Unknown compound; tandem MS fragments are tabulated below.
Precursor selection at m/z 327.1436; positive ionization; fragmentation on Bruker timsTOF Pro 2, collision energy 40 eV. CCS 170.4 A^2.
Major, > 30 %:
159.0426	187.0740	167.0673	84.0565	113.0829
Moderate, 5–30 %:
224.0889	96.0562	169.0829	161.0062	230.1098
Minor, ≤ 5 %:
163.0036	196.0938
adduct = [M+H]+
neutral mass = 326.1354
precursor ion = C15H18F3N4O+
fragments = 224.0889 C12H12F2NO+, 187.0740 C10H10F3+, 113.0829 C4H9N4+, 84.0565 C3H6N3+
formula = C15H17F3N4O
rdbe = 8
groups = amide; benzene ring; trifluoromethyl
name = 2-methyl-N-[(4-methyl-4H-1,2,4-triazol-3-yl)methyl]-2-[3-(trifluoromethyl)phenyl]propanamide
smiles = Cn1cnnc1CNC(=O)C(C)(C)c1cccc(C(F)(F)F)c1
